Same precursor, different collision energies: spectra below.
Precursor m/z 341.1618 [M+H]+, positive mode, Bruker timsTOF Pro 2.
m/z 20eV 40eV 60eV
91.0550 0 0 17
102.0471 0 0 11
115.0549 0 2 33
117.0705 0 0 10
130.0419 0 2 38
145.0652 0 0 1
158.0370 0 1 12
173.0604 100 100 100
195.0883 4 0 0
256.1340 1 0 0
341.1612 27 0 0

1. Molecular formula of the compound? C18H20N4O3
2. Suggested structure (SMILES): CCc1ccc2occ(C(=O)N3CCC(n4cn[nH]c4=O)CC3)c2c1
